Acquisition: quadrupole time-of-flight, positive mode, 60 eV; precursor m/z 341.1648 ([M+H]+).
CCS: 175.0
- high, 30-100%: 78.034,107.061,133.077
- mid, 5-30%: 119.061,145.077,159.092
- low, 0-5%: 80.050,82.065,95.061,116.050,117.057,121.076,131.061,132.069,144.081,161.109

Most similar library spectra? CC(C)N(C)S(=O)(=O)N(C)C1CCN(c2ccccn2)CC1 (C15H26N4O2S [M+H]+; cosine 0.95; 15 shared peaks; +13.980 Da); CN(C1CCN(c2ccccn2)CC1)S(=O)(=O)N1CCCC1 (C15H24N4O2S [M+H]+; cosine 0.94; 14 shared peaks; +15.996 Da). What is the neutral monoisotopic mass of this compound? 340.1569. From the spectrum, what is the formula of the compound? C15H24N4O3S. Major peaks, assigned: 133.077 C8H9N2+; 107.061 C6H7N2+; 78.034 C5H4N+. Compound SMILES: CN(C1CCN(c2ccccn2)CC1)S(=O)(=O)N1CCOCC1.
